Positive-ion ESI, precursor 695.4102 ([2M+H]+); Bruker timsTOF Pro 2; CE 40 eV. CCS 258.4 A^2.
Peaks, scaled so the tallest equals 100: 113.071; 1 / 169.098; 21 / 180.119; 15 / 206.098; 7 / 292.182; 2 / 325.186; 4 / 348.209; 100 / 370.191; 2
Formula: C19H26FN3O2
Smiles: CCC(=O)N1CCC(NC(=O)N2CCC(c3cccc(F)c3)CC2)C1
